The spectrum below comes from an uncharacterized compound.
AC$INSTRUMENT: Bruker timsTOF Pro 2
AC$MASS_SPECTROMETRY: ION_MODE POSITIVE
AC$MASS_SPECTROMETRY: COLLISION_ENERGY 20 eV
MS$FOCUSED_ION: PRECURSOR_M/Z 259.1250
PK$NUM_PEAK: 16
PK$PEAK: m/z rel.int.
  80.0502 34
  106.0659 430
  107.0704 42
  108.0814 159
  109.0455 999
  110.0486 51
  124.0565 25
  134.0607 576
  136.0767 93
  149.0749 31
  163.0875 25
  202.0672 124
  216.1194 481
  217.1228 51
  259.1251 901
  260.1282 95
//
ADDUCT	[M+H]+
DIAGNOSTIC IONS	109.0455 = fluorobenzyl
FORMULA	C15H15FN2O
RDBE	9
SMILES	O=C(NCc1ccccc1F)c1[nH]ccc1C1CC1
